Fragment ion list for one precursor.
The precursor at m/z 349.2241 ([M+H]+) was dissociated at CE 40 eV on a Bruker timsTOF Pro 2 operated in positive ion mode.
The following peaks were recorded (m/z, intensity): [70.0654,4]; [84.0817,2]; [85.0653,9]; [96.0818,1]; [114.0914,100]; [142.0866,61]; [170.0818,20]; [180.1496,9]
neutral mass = 348.2161
precursor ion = C18H29N4O3+
formula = C18H28N4O3
rdbe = 7
smiles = CCn1nccc1C1CCN(C(=O)CN2CCCCC(O)C2=O)CC1
